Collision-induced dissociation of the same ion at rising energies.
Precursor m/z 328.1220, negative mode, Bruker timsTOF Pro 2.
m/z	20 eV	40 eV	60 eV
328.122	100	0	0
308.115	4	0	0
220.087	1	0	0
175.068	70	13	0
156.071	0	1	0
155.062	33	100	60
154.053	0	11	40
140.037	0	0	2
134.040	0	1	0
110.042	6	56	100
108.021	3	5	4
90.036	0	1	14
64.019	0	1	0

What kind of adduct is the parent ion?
[M-H]-
Main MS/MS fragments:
175.068 C10H8FN2-, 155.062 C10H7N2-
Give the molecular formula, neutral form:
C16H16FN5O2
Structure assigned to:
1-(2-fluorophenyl)-N-[1-(2-hydroxyethyl)-1H-pyrazol-4-yl]-5-methyl-1H-pyrazole-4-carboxamide
Deduced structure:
Cc1c(C(=O)Nc2cnn(CCO)c2)cnn1-c1ccccc1F
